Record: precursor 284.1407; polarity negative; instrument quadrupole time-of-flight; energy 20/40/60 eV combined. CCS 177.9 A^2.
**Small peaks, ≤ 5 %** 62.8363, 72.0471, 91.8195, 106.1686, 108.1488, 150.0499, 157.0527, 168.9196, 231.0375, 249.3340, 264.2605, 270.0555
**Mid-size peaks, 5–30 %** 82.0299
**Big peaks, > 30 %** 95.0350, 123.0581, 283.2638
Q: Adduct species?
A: [M-H]-
Q: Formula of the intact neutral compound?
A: C16H19N3O2
Q: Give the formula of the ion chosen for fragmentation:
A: C16H18N3O2-
Q: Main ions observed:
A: 123.0581 C6H7N2O-
Q: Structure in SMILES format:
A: Cc1ccc(=O)n(CC(=O)Nc2ccc(C(C)C)cc2)n1
